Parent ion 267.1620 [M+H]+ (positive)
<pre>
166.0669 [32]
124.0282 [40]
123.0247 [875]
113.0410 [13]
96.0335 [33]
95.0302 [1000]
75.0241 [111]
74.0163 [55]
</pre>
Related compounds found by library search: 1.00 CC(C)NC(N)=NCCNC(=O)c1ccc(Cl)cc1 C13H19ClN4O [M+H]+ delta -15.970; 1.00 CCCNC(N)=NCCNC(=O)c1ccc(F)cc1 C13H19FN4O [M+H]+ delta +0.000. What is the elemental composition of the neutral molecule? C13H19FN4O. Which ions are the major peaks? 166.0669 C9H9FNO+; 123.0247 C7H4FO+; 95.0302 C6H4F+. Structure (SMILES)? CC(C)NC(N)=NCCNC(=O)c1ccc(F)cc1. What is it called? N-[2-({amino[(propan-2-yl)amino]methylidene}amino)ethyl]-4-fluorobenzamide. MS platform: Bruker timsTOF Pro 2. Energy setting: 60 eV. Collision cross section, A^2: 166.1.
